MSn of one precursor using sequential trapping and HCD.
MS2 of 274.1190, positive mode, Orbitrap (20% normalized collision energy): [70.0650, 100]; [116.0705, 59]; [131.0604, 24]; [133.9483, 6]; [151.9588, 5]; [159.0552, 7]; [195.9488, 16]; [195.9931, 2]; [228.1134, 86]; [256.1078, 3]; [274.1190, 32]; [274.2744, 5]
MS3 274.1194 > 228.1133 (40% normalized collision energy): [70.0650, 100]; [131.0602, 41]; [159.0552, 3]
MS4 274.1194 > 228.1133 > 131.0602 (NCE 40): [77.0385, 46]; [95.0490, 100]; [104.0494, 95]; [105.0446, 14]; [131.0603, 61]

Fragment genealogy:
C14H16N3O3+ -(CH2O2)-> C13H14N3O+ -(C5H7NO)-> C8H7N2+
- Which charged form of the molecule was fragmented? [M+H]+
- From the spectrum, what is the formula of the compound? C14H15N3O3
- What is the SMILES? O=C(O)C1CCCN1C(=O)Cc1[nH]nc2ccccc12
